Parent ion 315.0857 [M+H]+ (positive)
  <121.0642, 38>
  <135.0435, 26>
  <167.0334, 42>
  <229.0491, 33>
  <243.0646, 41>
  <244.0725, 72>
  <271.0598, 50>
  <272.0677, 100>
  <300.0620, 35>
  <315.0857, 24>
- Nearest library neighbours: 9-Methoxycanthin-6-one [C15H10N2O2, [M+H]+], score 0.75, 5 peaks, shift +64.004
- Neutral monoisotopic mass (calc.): 314.0790
- So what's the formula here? C17H14O6
- Peak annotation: 300.0620 C16H12O6+; 272.0677 C15H12O5+; 271.0598 C15H11O5+; 243.0646 C14H11O4+; 167.0334 C8H7O4+; 135.0435 C8H7O2+
- Molecule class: Phenylpropanoids and polyketides / Flavonoids
- Suggested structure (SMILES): COc1ccc(-c2oc3cc(OC)cc(O)c3c(=O)c2O)cc1
- Compound: Kaempferol-7,4'-dimethyl ether
- Instrument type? Orbitrap ID-X
- CE: NCE 60%
